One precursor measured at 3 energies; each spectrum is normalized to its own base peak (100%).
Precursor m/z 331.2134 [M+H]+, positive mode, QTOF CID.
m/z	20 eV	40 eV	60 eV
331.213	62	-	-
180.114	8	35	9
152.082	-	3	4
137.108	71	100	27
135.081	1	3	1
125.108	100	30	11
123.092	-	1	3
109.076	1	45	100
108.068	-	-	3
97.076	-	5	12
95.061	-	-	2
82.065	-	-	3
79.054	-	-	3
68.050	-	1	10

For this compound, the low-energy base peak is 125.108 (C7H13N2+) and the high-energy base peak is 109.076 (C6H9N2+).
Formula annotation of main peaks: 180.114 C9H14N3O+; 137.108 C8H13N2+; 125.108 C7H13N2+; 109.076 C6H9N2+; 97.076 C5H9N2+
Provide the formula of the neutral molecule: C18H26N4O2
Compound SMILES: CCn1nc(C)c(CNC(=O)NCCc2ccccc2OC)c1C
Substance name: 3-[(1-ethyl-3,5-dimethyl-1H-pyrazol-4-yl)methyl]-1-[2-(2-methoxyphenyl)ethyl]urea
